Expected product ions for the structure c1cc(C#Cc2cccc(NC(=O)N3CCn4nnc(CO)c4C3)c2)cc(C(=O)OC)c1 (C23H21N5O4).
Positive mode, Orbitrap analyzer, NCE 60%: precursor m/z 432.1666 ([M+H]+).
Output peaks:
mz,intensity
56.0491,999
68.0490,150
80.0490,253
82.0647,132
92.0490,74
109.0756,256
110.0595,79
190.0647,65
